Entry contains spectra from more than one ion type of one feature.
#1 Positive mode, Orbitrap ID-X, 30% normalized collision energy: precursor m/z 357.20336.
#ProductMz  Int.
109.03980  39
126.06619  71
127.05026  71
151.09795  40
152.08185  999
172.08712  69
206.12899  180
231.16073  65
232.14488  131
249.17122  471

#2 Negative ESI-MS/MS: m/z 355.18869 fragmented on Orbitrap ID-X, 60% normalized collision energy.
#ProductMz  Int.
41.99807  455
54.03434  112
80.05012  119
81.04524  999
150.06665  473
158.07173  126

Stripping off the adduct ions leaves 356.1961 from 357.20336 as [M+H]+, 356.1960 from 355.18869 as [M-H]-.
FORMULA: C18H24N6O2
FRAGMENTS: from the [M+H]+ precursor, 249.17122 C13H21N4O+; 232.14488 C13H18N3O+; 206.12899 C11H16N3O+; 152.08185 C7H10N3O+; 126.06619 C5H8N3O+
SMILES: Cc1cn[nH]c1C(=O)N1CCN(C(=O)c2[nH]ncc2C)C2CCCCC21
